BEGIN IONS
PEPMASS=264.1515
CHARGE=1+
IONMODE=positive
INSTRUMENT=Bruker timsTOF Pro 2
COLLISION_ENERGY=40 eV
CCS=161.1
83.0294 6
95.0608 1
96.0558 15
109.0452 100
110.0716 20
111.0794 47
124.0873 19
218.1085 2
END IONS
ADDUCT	[M+H]+
FORMULA	C14H18FN3O
DIAGNOSTIC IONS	109.0452 = fluorobenzyl
SMILES	c1cc(F)ccc1CNc1c(C)c(C)nn1CCO
